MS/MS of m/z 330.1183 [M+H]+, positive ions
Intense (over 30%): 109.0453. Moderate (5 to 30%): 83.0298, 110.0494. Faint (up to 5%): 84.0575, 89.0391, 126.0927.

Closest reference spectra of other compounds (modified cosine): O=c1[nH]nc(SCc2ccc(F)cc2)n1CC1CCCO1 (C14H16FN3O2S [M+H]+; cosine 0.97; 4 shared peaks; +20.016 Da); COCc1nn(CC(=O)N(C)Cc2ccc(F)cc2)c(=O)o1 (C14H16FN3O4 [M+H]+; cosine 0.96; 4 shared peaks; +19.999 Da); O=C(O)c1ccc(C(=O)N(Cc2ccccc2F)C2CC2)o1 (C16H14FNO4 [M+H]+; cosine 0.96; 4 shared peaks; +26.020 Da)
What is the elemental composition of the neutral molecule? C15H20FNO4S
Parent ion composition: C15H21FNO4S+
Label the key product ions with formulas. 109.0453 C7H6F+, 84.0575 C5H8O+
Which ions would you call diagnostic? 109.0453 = fluorobenzyl
Write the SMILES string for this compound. c1(CS(=O)(=O)C(C)C(=O)NCC2CCCO2)ccccc1F
Identify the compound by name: 2-[(2-fluorophenyl)methanesulfonyl]-N-[(oxolan-2-yl)methyl]propanamide
MS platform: Bruker timsTOF Pro 2
CE: 60 eV
CCS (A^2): 169.1
